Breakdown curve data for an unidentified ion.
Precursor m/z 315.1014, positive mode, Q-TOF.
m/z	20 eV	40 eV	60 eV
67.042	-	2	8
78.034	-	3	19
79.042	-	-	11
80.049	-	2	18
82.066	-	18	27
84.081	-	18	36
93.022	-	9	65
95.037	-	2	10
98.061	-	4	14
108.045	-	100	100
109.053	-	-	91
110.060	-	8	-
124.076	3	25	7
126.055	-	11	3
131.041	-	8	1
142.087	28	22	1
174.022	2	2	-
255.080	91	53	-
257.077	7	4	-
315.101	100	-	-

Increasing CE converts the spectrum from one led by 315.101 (C13H19N2O5S+) to one led by 108.045 (C6H6NO+).
Ionization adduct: [M+H]+. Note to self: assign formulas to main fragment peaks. 255.080 C11H15N2O3S+; 142.087 C7H12NO2+; 126.055 C6H8NO2+; 124.076 C7H10NO+; 109.053 C6H7NO+; 108.045 C6H6NO+; 98.061 C5H8NO+; 93.022 C5H3NO+. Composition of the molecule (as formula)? C13H18N2O5S. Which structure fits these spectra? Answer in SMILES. COc1cncc(S(=O)(=O)N2CCCCC2CC(=O)O)c1. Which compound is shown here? 2-{1-[(5-methoxypyridin-3-yl)sulfonyl]piperidin-2-yl}acetic acid.
